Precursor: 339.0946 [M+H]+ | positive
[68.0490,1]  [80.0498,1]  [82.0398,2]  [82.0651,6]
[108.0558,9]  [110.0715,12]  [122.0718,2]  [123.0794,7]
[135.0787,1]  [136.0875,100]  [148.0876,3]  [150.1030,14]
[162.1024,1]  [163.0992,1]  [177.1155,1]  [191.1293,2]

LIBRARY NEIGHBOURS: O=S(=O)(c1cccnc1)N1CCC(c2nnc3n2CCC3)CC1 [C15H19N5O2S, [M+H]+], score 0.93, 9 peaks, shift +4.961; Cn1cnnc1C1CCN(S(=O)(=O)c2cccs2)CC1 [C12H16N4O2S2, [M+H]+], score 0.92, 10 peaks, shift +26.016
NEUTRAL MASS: 338.0871
FORMULA: C14H18N4O2S2
FRAGMENTS: 150.1030 C8H12N3+, 136.0875 C7H10N3+, 110.0715 C5H8N3+, 108.0558 C5H6N3+, 82.0651 C5H8N+
NAME: 4-{5H,6H,7H-pyrrolo[2,1-c][1,2,4]triazol-3-yl}-1-(thiophene-2-sulfonyl)piperidine
SMILES: O=S(=O)(c1cccs1)N1CCC(c2nnc3n2CCC3)CC1
INSTRUMENT: Bruker timsTOF Pro 2
COLLISION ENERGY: 60 eV
CCS: 173.8
